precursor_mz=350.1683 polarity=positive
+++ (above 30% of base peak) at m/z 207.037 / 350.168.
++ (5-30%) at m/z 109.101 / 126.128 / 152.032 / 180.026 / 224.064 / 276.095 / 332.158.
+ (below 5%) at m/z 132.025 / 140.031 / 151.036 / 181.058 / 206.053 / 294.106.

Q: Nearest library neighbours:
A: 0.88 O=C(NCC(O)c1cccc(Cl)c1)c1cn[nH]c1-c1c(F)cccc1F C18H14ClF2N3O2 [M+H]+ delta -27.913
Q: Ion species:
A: [M+H]+
Q: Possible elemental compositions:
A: C18H21F2N3O2 (+2.4 ppm), C18H24FN3OS (-4.0 ppm), C11H26F3N5S2 (+8.2 ppm), C16H29FNO2PS (-8.7 ppm), C11H26F2N3O5P (+9.2 ppm); 52 CHNOPSFCl formulas within 10 ppm
Q: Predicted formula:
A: C18H21F2N3O2
Q: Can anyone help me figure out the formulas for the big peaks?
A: 332.158 C18H20F2N3O+; 224.064 C10H8F2N3O+; 207.037 C10H5F2N2O+
Q: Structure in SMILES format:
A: CC1(C)CC(NC(=O)c2c[nH]nc2-c2c(F)cccc2F)C(C)(C)O1
Q: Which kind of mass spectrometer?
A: Bruker timsTOF Pro 2
Q: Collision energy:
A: 20/40/60 eV combined
Q: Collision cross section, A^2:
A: 177.9
